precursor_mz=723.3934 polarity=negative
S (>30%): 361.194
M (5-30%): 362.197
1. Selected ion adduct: [2M-H]-
2. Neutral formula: C20H27FN2O3
3. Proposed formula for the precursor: C40H53F2N4O6-
4. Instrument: Bruker timsTOF Pro 2
5. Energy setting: 40 eV
6. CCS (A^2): 269.3
